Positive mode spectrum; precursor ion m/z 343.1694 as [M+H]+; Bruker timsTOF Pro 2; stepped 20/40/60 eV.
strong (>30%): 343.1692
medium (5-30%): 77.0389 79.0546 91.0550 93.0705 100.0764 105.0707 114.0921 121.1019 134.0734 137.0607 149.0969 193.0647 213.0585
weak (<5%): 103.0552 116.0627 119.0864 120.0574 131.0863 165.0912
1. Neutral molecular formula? C16H26N2O4S
2. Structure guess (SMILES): CCOc1ccc(S(=O)(=O)NCCN2CCOCC2)c(C)c1C
